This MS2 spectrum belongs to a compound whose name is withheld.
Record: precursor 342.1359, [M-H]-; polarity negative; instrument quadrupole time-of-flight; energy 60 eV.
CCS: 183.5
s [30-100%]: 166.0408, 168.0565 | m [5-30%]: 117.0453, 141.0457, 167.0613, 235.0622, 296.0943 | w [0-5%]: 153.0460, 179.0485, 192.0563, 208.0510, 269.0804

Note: [M-H]- assumed; M = 342.1359 + 1.0073 = 343.1432 Da.
Exam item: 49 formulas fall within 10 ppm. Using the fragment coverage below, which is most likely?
C20H17N5O -0.4 ppm, 99%
C17H18FN5O2 -3.7 ppm, 99%
C18H22N3O2P -5.2 ppm, 99%
Rather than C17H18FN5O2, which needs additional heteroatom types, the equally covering C20H17N5O is selected (-0.4 ppm, RDBE 15).
Interpreting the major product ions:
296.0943 C18H10N5-, loss of C2H6O
168.0565 C10H6N3-, loss of C10H10N2O
167.0613 C11H7N2-, loss of C9H9N3O
166.0408 C10H4N3-, loss of C10H12N2O
117.0453 C7H5N2-, loss of C13H11N3O
The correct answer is 4-{[1-(pyridine-2-carbonyl)pyrrolidin-3-yl]amino}quinoline-3-carbonitrile, C20H17N5O, SMILES N#Cc1cnc2ccccc2c1NC1CCN(C(=O)c2ccccn2)C1.
Note: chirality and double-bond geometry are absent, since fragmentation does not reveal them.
